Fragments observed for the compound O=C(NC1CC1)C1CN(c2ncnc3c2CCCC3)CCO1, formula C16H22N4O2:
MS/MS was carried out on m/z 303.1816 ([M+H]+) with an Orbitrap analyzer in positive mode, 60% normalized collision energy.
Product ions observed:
tall (> 30 %): 148.087 162.102 176.118 218.129 | medium (5–30 %): 149.107 176.082 190.134 303.181
